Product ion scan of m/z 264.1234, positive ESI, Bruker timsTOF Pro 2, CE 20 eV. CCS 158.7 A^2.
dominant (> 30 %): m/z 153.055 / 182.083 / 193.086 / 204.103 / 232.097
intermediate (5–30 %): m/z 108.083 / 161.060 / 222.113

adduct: [M+H-H2O]+
formula: C14H19NO5
smiles: COC(=O)c1cc(CN(C)C(=O)C2(CO)CC2)oc1C
